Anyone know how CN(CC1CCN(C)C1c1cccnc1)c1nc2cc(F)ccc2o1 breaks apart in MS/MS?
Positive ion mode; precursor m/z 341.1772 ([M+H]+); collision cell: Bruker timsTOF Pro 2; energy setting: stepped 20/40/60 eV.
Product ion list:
179.0623/100
341.1780/97 C19H22FN4O+
171.1503/74
169.0436/58
175.1234/31 C11H15N2+
138.0355/25 C7H5FNO+
96.0814/22 C6H10N+
100.0758/20
132.0809/15 C9H10N+
130.0659/15
173.1077/13 C11H13N2+
117.0576/11
111.0243/11
84.0809/10 C5H10N+
140.0040/8
80.0495/7 C5H6N+
95.0291/7
144.0806/7 C10H10N+
161.1081/6
83.0289/4
Ion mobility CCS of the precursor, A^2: 179.3
